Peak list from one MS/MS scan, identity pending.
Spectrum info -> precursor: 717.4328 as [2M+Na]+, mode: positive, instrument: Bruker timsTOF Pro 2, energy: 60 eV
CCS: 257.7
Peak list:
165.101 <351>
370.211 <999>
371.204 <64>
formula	C19H29N3O3
smiles	COc1ccc(CCC(C)NC(=O)N2CCC(CC(N)=O)CC2)cc1
